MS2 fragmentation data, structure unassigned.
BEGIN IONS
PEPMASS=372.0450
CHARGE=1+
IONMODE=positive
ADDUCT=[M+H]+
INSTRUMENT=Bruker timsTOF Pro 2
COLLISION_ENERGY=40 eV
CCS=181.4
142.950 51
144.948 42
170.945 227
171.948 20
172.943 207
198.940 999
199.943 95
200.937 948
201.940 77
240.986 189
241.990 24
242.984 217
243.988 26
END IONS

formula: C15H18BrNO5
smiles: CC(C)Oc1cc(Br)cc(C(=O)N2CCOCC2C(=O)O)c1
